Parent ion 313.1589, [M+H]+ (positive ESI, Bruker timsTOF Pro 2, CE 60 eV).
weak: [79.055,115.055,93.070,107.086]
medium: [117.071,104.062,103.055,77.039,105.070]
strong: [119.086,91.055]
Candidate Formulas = C13H18F2N6O (+1.9 ppm), C15H24N2O3S (+2.8 ppm), C9H25N6O2PS (+6.1 ppm); 34 CHNOPSFCl formulas within 10 ppm
Formula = C15H24N2O3S
Fragments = 119.086 C9H11+; 117.071 C9H9+; 91.055 C7H7+
Diagnostic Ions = 91.055 = benzyl/tropylium; 77.039 = phenyl
Groups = amide, sulfonamide, benzene ring
Name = N-[1-(2,4-dimethylphenyl)propan-2-yl]-2-(N-methylmethanesulfonamido)acetamide
Smiles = Cc1ccc(CC(C)NC(=O)CN(C)S(C)(=O)=O)c(C)c1
